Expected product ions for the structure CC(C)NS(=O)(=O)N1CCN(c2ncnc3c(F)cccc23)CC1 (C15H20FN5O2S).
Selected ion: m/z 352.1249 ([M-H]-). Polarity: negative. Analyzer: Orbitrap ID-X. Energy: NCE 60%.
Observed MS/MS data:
63.962,9|64.970,9|105.996,3|122.028,8|142.040,26|149.052,3|161.051,97|162.047,100|163.054,2|173.039,4|175.054,9|176.062,5|186.047,3|188.062,42|202.065,5|231.104,15|272.114,3
